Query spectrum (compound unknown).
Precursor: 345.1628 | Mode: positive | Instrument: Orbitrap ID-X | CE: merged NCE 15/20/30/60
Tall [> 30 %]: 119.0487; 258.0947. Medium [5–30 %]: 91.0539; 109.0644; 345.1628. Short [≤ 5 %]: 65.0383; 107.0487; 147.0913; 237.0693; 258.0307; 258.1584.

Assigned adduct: [M+H]+. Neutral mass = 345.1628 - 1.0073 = 344.1555 Da.
Mass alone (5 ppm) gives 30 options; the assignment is C19H24N2O2S, error -0.9 ppm, RDBE 9.
So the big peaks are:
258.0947 C15H16NOS+, loss of morpholine (C4H9NO)
119.0487 C8H7O+, loss of C11H18N2OS
109.0644 C7H9O+, loss of C12H16N2OS
91.0539 C7H7+, loss of C12H18N2O2S
Assign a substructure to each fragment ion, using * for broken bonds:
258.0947 *C(c1cccs1)C(C)NC(=O)c1ccccc1C
119.0487 *C(=O)c1ccccc1C
91.0539 *c1ccccc1C
Formula C19H24N2O2S - structure Cc1ccccc1C(=O)NC(C)C(c1cccs1)N1CCOCC1.
